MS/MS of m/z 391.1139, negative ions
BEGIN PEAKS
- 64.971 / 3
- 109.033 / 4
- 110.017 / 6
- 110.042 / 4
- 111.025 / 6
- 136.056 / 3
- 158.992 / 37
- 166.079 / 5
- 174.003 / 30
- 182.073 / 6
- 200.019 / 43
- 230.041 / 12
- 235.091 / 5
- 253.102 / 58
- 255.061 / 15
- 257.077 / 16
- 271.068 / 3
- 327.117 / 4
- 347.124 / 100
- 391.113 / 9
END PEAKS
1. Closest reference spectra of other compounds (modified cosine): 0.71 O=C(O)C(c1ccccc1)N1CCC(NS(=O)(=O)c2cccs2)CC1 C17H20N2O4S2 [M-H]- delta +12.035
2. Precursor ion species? [M-H]-
3. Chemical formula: C19H21FN2O4S
4. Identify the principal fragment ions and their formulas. 347.124 C18H20FN2O2S-; 253.102 C12H17N2O2S-; 200.019 C8H7FNO2S-; 174.003 C6H5FNO2S-; 158.992 C6H4FO2S-
5. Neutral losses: CO2 (carbon dioxide) to 347.124
6. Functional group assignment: carboxylic acid, tertiary amine, sulfonamide, benzene ring, piperidine, aryl fluoride
7. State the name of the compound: 4-{[4-(4-fluorobenzenesulfonamido)piperidin-1-yl]methyl}benzoic acid
8. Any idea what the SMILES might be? O=C(O)c1ccc(CN2CCC(NS(=O)(=O)c3ccc(F)cc3)CC2)cc1
9. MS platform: Bruker timsTOF Pro 2
10. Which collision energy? 40 eV
11. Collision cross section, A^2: 192.1
